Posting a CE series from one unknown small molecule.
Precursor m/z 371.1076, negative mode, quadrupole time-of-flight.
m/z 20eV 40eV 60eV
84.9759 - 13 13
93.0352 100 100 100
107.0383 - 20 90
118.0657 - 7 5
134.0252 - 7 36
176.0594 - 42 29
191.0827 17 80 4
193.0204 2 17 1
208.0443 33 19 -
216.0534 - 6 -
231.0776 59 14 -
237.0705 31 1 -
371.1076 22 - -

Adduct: [M-H]-
Fragments: 237.0705 C11H13N2O2S-; 231.0776 C12H11N2O3-; 208.0443 C10H10NO2S-; 193.0204 C9H7NO2S-; 191.0827 C10H11N2O2-; 176.0594 C9H8N2O2-; 134.0252 C7H4NO2-; 107.0383 C6H5NO-
Formula: C19H20N2O4S
Smiles: COc1ccc(NC(=O)C2CSCN2C(=O)COc2ccccc2)cc1
